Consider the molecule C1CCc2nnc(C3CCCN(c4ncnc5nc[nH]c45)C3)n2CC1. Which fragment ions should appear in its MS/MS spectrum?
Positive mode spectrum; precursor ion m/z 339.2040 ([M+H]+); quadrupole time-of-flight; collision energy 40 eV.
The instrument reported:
148.087 139 C8H10N3+
162.103 54 C9H12N3+
178.134 39 C10H16N3+
190.134 56 C11H16N3+
202.109 117 C10H12N5+
204.150 999 C12H18N3+
339.205 200 C17H23N8+
